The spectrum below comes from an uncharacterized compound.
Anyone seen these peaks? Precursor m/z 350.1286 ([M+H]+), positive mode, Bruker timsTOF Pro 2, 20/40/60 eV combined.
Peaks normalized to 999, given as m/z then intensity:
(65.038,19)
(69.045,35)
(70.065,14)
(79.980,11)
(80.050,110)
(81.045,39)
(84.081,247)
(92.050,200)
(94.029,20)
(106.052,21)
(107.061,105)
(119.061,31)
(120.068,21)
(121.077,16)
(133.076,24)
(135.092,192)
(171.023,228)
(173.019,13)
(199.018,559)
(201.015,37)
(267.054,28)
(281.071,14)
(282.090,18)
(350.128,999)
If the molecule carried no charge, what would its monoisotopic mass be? 349.1209. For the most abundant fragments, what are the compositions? 135.092 C8H11N2+; 107.061 C6H7N2+; 92.050 C6H6N+; 84.081 C5H10N+; 80.050 C5H6N+. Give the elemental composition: C15H19N5O3S. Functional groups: amide, sulfonamide, pyridine, piperidine, imidazole. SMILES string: Cc1ncc(S(N)(=O)=O)cc1C(=O)N1CCCCC1c1ncc[nH]1.
